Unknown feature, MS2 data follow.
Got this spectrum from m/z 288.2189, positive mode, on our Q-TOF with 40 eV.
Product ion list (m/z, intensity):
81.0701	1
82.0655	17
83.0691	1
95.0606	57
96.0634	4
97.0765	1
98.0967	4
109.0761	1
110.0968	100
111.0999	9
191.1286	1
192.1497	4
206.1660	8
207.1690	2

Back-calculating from [M+H]+, 288.2189 - 1.0073 yields a neutral mass of 287.2116 Da.
Within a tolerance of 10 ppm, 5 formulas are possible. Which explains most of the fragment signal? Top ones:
C13H26FN5O -1.8 ppm, 86%
C16H25N5 +2.2 ppm, 92%
C15H30ClN3 -4.2 ppm, 59%
C15H29NO4 +6.8 ppm, 59%
C13H29N5S -9.6 ppm, 86%
Final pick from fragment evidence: C16H25N5, at +2.2 ppm, RDBE 7.
Annotated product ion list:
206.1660 C12H20N3+, loss of C4H6N2
192.1497 C11H18N3+, loss of C5H8N2
110.0968 C7H12N+, loss of C9H14N4
98.0967 C6H12N+, loss of C10H14N4
95.0606 C5H7N2+, loss of C11H19N3
82.0655 C5H8N+, loss of C11H18N4
Bond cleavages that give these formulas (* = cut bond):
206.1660 *CN1CCCCC1Cn1nc(C)cc1C
110.0968 *CC1CCCCN1C*
82.0655 *C1CCCCN1*
Best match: 2-[(3,5-dimethyl-1H-pyrazol-1-yl)methyl]-1-[(1-methyl-1H-imidazol-2-yl)methyl]piperidine (C16H25N5), SMILES c1cn(C)c(CN2CCCCC2Cn2nc(C)cc2C)n1
